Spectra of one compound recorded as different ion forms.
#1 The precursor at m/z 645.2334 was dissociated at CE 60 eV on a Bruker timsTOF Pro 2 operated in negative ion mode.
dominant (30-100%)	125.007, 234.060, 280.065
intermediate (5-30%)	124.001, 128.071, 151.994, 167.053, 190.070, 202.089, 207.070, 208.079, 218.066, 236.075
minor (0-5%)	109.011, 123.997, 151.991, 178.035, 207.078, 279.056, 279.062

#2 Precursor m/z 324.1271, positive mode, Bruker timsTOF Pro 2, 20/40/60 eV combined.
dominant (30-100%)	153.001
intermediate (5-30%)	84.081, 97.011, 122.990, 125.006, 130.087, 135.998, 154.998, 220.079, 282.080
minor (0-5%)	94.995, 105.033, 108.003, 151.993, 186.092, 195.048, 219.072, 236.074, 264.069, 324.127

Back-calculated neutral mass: 323.1203 from 645.2334 as [2M-H]-, 323.1198 from 324.1271 as [M+H]+.
- Based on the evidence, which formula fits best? C16H21NO4S
- Exercise: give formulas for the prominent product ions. from the [2M-H]- precursor, 280.065 C13H14NO4S-, 234.060 C12H12NO2S-, 218.066 C12H12NOS-, 128.071 C6H10NO2-, 125.007 C6H5OS-
- Structure, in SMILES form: CC(C)S(=O)c1ccc(C(=O)N2CCCCC2C(=O)O)cc1
